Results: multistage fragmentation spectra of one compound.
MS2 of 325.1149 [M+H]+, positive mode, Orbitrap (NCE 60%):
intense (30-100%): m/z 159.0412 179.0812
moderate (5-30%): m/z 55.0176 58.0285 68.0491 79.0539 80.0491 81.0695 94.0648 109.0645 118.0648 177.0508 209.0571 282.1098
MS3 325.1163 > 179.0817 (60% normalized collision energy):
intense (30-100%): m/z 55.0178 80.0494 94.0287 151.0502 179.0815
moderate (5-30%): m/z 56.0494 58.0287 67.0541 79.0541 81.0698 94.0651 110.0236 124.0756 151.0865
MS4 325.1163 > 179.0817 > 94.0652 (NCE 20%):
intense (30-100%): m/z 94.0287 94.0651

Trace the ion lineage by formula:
C16H16F3N2O2+ -(C7H5F3)-> C9H11N2O2+ -(C3H3NO2)-> C6H8N+
Question: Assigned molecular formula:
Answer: C16H15F3N2O2
Question: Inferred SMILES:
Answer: CN1C(=O)NC(c2cccc(C(F)(F)F)c2)C2=C1CCCC2=O
